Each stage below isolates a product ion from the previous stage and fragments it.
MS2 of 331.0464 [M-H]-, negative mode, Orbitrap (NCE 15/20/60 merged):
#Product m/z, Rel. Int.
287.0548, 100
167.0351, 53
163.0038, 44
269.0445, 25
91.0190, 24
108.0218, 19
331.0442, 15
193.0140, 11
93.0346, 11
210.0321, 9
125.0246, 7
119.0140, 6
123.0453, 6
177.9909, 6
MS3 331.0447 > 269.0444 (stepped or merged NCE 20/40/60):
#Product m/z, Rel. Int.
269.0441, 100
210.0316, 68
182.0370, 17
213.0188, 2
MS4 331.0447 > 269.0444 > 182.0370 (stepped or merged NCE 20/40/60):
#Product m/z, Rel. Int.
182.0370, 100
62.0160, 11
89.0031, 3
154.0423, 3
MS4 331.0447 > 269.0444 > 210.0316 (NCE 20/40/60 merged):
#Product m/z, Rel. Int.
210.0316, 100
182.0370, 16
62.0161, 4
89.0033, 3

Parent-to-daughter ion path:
C16H11O8- -(CH2O3)-> C15H9O5- -(C3H3O3)-> C12H6O2-
C16H11O8- -(CH2O3)-> C15H9O5- -(C2H3O2)-> C13H6O3-
- Chemical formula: C16H12O8
- Into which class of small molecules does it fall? Benzene and substituted derivatives / Benzophenones
- Identity: 2-(2,6-dihydroxy-4-methoxycarbonylbenzoyl)-3-hydroxybenzoic acid
- Annotation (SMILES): c1(C(=O)c2c(O)cc(C(=O)OC)cc2O)c(O)cccc1C(=O)O
